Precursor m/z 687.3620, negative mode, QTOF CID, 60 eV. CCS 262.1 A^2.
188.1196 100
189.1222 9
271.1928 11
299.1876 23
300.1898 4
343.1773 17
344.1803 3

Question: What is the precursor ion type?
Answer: [2M-H]-
Question: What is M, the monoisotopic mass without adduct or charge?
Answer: 344.1848
Question: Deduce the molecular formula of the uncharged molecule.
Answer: C18H24N4O3
Question: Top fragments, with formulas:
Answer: 343.1773 C18H23N4O3-; 299.1876 C17H23N4O-; 188.1196 C11H14N3-
Question: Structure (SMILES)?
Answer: n1c(C(C)C)cc(C(=O)NC2(C(=O)O)CCCC2)c2c(C)nn(C)c12
